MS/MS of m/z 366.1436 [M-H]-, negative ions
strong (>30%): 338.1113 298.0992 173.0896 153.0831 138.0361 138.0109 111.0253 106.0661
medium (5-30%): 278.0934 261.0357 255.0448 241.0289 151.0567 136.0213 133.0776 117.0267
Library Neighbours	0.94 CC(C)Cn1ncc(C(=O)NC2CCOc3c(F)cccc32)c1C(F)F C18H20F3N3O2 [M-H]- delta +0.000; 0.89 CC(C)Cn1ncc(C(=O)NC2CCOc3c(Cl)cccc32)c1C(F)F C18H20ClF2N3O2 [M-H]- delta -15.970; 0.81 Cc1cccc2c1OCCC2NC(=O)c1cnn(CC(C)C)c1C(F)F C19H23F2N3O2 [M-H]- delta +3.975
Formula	C18H20F3N3O2
Neutral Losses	C2H4 (ethylene) to 338.1113
Smiles	CC(C)Cn1ncc(C(=O)NC2CCOc3ccc(F)cc32)c1C(F)F
Instrument	Bruker timsTOF Pro 2
Collision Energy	40 eV
Ccs	197.9
